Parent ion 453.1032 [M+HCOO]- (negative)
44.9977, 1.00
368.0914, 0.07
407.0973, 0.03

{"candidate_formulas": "C20H19ClF2N2O3 (-0.6 ppm), C10H19F3N6O6S (+2.7 ppm), C16H20F4N4S2 (-3.8 ppm), C15H23Cl2FN6S (-3.9 ppm); 110 CHNOPSFCl formulas within 5 ppm", "formula": "C20H19ClF2N2O3", "smiles": "O=C(c1ccc(F)cc1)N1CCCN(C(=O)C(O)c2ccc(Cl)cc2F)CC1", "instrument": "Orbitrap ID-X", "collision_energy": "NCE 15%"}
